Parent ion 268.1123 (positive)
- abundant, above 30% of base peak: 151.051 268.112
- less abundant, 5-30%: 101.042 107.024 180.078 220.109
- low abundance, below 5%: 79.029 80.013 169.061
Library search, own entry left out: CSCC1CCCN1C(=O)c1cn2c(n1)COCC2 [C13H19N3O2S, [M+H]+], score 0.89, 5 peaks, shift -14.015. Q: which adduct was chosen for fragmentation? [M+H]+. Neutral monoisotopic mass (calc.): 267.1041. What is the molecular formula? C12H17N3O2S. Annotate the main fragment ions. 220.109 C11H14N3O2+, 180.078 C8H10N3O2+, 151.051 C7H7N2O2+, 107.024 C5H3N2O+, 101.042 C5H9S+. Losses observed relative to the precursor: CH4S (methanethiol) to 220.109. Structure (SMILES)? CSC1CCN(C(=O)c2cn3c(n2)COCC3)C1. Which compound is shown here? 1-{5H,6H,8H-imidazo[2,1-c][1,4]oxazine-2-carbonyl}-3-(methylsulfanyl)pyrrolidine. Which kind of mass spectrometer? Bruker timsTOF Pro 2. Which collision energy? 20/40/60 eV combined. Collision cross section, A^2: 160.6.
